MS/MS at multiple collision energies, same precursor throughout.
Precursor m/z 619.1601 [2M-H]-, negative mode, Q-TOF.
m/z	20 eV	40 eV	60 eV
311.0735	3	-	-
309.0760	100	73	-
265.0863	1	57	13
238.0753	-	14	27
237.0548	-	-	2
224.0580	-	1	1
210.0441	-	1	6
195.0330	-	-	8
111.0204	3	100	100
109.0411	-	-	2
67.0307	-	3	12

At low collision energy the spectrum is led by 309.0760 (C13H14ClN4O3-); at high energy, 111.0204 (C4H3N2O2-) takes over.
{"fragments": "309.0760 C13H14ClN4O3-; 265.0863 C12H14ClN4O-; 111.0204 C4H3N2O2-; 67.0307 C3H3N2-", "formula": "C13H15ClN4O3", "smiles": "CCn1cc(Cl)cc1C(=O)NCCn1cnc(C(=O)O)c1"}
